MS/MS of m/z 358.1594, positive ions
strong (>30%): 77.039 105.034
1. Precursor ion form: [M+H]+
2. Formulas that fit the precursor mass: C19H23N3O2S (+2.9 ppm), C13H26Cl2FN5O (+6.4 ppm), C16H19N7O3 (-7.9 ppm); 65 CHNOPSFCl formulas within 10 ppm
3. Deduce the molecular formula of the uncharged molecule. C19H23N3O2S
4. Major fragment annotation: 105.034 C7H5O+, 77.039 C6H5+
5. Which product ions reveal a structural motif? 105.034 = benzoyl; 77.039 = phenyl
6. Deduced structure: CN(Cc1nccs1)C(=O)C1(C)CCCN(C(=O)c2ccccc2)C1
7. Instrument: Bruker timsTOF Pro 2
8. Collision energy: 60 eV
9. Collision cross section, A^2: 177.2
